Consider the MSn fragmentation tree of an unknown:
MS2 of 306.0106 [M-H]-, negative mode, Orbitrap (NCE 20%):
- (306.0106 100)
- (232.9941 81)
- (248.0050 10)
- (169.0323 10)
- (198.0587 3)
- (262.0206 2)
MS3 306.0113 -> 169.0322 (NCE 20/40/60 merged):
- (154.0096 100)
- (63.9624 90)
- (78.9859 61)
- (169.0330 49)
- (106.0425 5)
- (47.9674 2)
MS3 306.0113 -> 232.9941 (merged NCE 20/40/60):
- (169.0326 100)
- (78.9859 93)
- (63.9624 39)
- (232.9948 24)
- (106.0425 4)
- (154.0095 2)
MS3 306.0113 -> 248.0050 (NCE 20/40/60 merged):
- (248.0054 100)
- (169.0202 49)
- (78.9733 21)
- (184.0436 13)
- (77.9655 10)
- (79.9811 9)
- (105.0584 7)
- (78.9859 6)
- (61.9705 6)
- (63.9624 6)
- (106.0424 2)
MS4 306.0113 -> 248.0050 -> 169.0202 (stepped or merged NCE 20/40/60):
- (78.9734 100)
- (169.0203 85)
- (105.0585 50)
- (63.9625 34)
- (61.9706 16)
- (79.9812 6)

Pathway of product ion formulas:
C10H12NO6S2- -(C2H3NO4S)-> C8H9O2S-
C10H12NO6S2- -(C2H3NO2)-> C8H9O4S2-
C10H12NO6S2- -(C2H2O2)-> C8H10NO4S2- -(CH3O2S)-> C7H7NO2S-
Formula: C10H13NO6S2
Smiles: CS(=O)(=O)c1ccc(C)c(S(=O)(=O)NCC(=O)O)c1
